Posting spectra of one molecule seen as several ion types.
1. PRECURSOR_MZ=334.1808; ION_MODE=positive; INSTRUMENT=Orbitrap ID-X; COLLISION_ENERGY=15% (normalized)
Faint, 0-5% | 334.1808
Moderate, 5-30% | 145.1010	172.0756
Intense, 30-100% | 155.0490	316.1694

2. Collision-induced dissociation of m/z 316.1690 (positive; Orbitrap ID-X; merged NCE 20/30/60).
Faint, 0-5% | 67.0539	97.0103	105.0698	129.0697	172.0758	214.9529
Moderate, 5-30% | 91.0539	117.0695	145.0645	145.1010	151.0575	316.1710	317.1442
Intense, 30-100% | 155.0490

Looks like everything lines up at 333.1735 from 334.1808 as [M+H]+; 333.1723 from 316.1690 as [M+H-H2O]+ neutral.
Question: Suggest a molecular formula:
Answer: C22H23NO2
Question: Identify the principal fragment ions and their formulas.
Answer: from the [M+H-H2O]+ precursor, 155.0490 C11H7O+, 145.1010 C11H13+, 145.0645 C10H9O+, 117.0695 C9H9+, 91.0539 C7H7+
Question: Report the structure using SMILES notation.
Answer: C(C)(O)(CCc1ccccc1)CNC(=O)c1cccc2ccccc12
